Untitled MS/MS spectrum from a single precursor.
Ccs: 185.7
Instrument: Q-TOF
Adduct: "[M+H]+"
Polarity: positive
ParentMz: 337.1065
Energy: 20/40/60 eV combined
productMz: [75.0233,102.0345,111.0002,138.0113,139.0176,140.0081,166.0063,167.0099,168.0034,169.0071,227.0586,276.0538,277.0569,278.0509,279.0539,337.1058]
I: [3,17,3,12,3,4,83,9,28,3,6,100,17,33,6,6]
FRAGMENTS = 276.0538 C13H11ClN3O2+, 227.0586 C10H12ClN2O2+, 166.0063 C8H5ClNO+, 138.0113 C7H5ClN+, 102.0345 C7H4N+
FORMULA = C15H17ClN4O3
RDBE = 9
SMILES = O=C(NCCO)c1ccc(NCc2noc(C3CC3)n2)cc1Cl
